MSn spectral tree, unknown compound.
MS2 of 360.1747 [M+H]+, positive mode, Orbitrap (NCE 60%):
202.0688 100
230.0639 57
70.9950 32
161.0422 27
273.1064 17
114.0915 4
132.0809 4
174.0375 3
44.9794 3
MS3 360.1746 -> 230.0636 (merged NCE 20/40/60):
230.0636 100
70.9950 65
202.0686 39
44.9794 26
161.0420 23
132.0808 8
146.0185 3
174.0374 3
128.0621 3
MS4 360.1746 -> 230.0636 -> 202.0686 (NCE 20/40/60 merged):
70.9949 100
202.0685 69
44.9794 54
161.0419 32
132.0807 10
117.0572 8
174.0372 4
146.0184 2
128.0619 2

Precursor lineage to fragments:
C19H26N3O2S+ -(C6H14N2O)-> C13H12NOS+ -(CO)-> C12H12NS+
From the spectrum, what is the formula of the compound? C19H25N3O2S. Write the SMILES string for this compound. CCc1ccc(-c2nc(C)c(C(=O)NCCN3CCOCC3)s2)cc1.
